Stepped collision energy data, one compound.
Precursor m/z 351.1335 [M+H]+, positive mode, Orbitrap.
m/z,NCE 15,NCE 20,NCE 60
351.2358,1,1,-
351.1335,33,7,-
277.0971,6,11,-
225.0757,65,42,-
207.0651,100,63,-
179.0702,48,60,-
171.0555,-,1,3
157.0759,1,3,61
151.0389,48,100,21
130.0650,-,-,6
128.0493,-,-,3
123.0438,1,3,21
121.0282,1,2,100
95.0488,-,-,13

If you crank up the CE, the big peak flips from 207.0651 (C11H11O4+) to 121.0282 (C7H5O2+).
{"fragments": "277.0971 C17H13N2O2+, 207.0651 C11H11O4+, 179.0702 C10H11O3+, 157.0759 C10H9N2+, 151.0389 C8H7O3+, 123.0438 C7H7O2+, 121.0282 C7H5O2+, 95.0488 C6H7O+", "formula": "C20H18N2O4", "smiles": "CCOC(=O)COc1ccccc1C(=O)c1cnn(-c2ccccc2)c1"}
